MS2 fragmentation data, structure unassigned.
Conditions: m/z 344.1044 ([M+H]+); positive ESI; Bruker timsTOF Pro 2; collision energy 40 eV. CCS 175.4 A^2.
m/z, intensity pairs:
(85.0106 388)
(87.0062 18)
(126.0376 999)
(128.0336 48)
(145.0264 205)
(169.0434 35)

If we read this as [M+H]+, the neutral should be 344.1044 - 1.0073 = 343.0971 Da.
Elemental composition C15H16F3N3OS (+1.5 ppm, RDBE 8), picked from 82 formulas within 10 ppm.
Breaking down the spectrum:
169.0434 C7H9N2OS+, loss of C8H8F3N
145.0264 C7H4F3+, loss of C8H13N3OS
126.0376 C6H8NS+, loss of C9H9F3N2O
This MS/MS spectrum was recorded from Cc1nc(CNC(=O)N(C)Cc2cc(F)c(F)c(F)c2)c(C)s1, which has the formula C15H16F3N3OS.
